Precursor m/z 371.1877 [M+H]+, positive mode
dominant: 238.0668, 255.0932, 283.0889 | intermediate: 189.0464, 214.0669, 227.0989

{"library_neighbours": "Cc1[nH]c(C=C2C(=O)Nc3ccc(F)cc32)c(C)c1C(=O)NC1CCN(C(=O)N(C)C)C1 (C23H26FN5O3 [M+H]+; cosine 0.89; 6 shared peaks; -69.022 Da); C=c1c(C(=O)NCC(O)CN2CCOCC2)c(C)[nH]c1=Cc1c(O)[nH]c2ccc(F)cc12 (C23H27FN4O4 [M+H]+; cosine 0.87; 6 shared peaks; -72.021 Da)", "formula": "C20H23FN4O2", "rdbe": "11", "class": "Indolines", "groups": "amide, lactam, secondary amine, benzene ring, aryl fluoride", "name": "N-Desethyl Sunitinib", "smiles": "CCNCCNC(=O)c1c(C)[nH]c(C=C2C(=O)Nc3ccc(F)cc32)c1C", "instrument": "Orbitrap ID-X", "collision_energy": "NCE 60%"}
